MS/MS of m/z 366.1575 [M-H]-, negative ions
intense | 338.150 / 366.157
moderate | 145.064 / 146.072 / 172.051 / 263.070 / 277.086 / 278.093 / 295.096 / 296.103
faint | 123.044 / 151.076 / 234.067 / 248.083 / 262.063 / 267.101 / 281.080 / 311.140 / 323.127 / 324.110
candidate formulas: C13H26ClF4N3O2 (-0.5 ppm), C19H21N5O3 (+0.9 ppm), C11H25F4N5O2S (-4.7 ppm), C17H31Cl2NO3 (-9.0 ppm); 57 CHNOPSFCl formulas within 10 ppm
formula: C19H21N5O3
groups: amide; methoxy; benzene ring
smiles: CCCOc1cc(OC)ccc1C(=O)Nc1cc(-n2cnnn2)ccc1C
instrument: Bruker timsTOF Pro 2
collision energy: 20 eV
ccs: 193.3
